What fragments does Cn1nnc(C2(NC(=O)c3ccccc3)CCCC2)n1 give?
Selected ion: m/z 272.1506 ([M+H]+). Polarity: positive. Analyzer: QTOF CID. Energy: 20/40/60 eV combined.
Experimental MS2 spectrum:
272.1516|5 [C14H18N5O+]
151.0986|100 [C7H11N4+]
123.0925|54
122.0608|17 [C7H8NO+]
105.0345|74 [C7H5O+]
95.0615|19
94.0659|2 [C6H8N+]
79.0554|7 [C6H7+]
77.0399|38 [C6H5+]
Ion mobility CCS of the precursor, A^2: 161.3
